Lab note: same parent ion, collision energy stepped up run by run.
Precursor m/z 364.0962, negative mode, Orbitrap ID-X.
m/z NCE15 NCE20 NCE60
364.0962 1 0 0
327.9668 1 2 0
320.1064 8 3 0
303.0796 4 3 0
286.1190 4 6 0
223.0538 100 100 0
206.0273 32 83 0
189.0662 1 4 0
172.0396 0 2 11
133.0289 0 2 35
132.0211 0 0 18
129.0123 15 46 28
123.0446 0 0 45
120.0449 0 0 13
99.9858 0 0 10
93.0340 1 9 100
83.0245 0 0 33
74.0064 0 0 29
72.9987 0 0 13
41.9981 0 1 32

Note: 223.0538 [C10H11N2O2S-] is the top peak at low CE, replaced by 93.0340 [C6H5O-] once the energy is high.
{"adduct": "[M-H]-", "fragments": "223.0538 C10H11N2O2S-, 206.0273 C10H8NO2S-, 133.0289 C8H5O2-, 129.0123 C4H5N2OS-, 120.0449 C7H6NO-, 93.0340 C6H5O-, 83.0245 C3H3N2O-, 74.0064 C2H4NS-", "formula": "C16H19N3O5S", "class": "Organoheterocyclic compounds > Lactams > Beta lactams", "name": "amoxicillin", "smiles": "CC1(C)SC2C(NC(=O)C(N)c3ccc(O)cc3)C(=O)N2C1C(=O)O", "reported_from": "Podophyllum peltatum, Arundo donax"}
